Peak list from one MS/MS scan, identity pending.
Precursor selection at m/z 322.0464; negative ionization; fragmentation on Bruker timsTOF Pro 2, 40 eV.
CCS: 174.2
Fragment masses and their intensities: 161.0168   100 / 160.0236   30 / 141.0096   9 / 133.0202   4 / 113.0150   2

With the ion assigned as [M-H]-, the free molecule has mass 322.0464 + 1.0073 = 323.0537.
82 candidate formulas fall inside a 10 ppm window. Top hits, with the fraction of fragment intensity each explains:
C12H13F3NO4P +0.8 ppm, 100%
C14H11F2N3O2S -1.0 ppm, 100%
C10H10N7O4P +1.5 ppm, 100%
C9H12ClF2N7S +1.6 ppm, 100%
C17H10FN3OS +2.5 ppm, 100%
Tie-break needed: C17H10FN3OS = C10H10N7O4P on fragment coverage. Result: C17H10FN3OS (+2.5 ppm, RDBE 14).
Top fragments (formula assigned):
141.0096 C8HN2O-, loss of C9H8FNS
133.0202 C7H2FN2-, loss of C10H7NOS
All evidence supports C17H10FN3OS with the connectivity N#Cc1cc(F)ccc1NC(=O)c1cnc(-c2ccccc2)s1.
